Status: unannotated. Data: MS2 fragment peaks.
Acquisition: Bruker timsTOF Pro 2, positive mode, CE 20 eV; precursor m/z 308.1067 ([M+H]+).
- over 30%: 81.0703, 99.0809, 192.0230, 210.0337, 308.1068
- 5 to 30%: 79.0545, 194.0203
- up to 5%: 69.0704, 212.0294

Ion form [M+H]+; neutral M computed as 308.1067 - 1.0073 = 307.0994.
47 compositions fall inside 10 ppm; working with C14H17N3O3S (+1.2 ppm; RDBE 8).
MS2 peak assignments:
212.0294 C11H6N3S+, loss of C3H12O3
210.0337 C8H8N3O2S+, loss of C6H10O
192.0230 C8H6N3OS+, loss of C6H12O2
99.0809 C6H11O+, loss of C8H7N3O2S
81.0703 C6H9+, loss of C8H9N3O3S
79.0545 C6H7+, loss of C8H11N3O3S
Parts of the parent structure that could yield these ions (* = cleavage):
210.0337 *OC(=O)c1csc(-c2cnn(C)c2)n1
192.0230 *C(=O)c1csc(-c2cnn(C)c2)n1
99.0809 *CC1CCCOC1
With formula C14H17N3O3S, the structure that explains the spectrum is Cn1cc(-c2nc(C(=O)OCC3CCCOC3)cs2)cn1.
